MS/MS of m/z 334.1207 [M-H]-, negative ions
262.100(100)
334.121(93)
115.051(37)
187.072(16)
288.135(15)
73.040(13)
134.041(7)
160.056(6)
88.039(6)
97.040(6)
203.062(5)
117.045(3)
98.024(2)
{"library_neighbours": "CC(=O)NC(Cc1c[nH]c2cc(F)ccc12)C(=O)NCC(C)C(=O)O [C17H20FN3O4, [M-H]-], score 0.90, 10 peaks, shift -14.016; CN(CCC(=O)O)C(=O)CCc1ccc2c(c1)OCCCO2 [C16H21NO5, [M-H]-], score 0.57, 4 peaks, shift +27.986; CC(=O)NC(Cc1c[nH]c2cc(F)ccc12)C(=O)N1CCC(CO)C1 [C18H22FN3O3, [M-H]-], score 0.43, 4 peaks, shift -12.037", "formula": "C16H18FN3O4", "fragments": "262.100 C13H13FN3O2-, 187.072 C7H11N2O4-, 115.051 C4H7N2O2-", "groups": "carboxylic acid; amide; benzene ring; indole; aryl fluoride", "smiles": "C(C)(=O)NC(Cc1c[nH]c2cc(F)ccc12)C(=O)NCCC(=O)O", "instrument": "Bruker timsTOF Pro 2", "collision_energy": "20/40/60 eV combined", "ccs": "170.5"}
